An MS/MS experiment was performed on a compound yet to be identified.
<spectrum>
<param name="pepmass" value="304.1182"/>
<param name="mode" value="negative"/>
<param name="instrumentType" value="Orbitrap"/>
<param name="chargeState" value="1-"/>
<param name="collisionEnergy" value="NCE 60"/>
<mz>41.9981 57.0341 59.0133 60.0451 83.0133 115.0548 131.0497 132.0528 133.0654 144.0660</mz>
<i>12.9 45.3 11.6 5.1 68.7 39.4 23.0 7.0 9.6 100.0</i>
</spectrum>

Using [M-H]-, the arithmetic 304.1182 + 1.0073 gives 305.1255 Da for M.
Within 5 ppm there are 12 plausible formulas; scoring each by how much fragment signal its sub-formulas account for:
C10H20N5O4P +0.6 ppm, 98%
C14H21F2NO2S -2.1 ppm, 98%
C9H16FN7O4 +2.3 ppm, 98%
C16H19NO5 -2.8 ppm, 98%
Candidate C16H19NO5 preferred (-2.8 ppm, RDBE 8); candidates such as C10H20N5O4P achieve the same coverage only with more heteroatom kinds.
Candidate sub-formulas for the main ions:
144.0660 C6H10NO3-, loss of C10H8O2
133.0654 C9H9O-, loss of C7H9NO4
131.0497 C9H7O-, loss of C7H11NO4
115.0548 C9H7-, loss of C7H11NO5
83.0133 C4H3O2-, loss of C12H15NO3
60.0451 C2H6NO-, loss of C14H12O4
59.0133 C2H3O2-, loss of C14H15NO3; acetate or sugar cross-ring ion
57.0341 C3H5O-, loss of C13H13NO4
41.9981 CNO-, loss of C15H18O4; cyanate
Here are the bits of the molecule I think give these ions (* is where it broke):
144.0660 *N1CCOCC1CC(=O)O
133.0654 *C1OCCc2ccccc21
131.0497 *C1OCCc2ccccc21
83.0133 *CC(*)CC(=O)O
ID: O=C(O)CC1COCCN1C(=O)C1OCCc2ccccc21  FORMULA: C16H19NO5
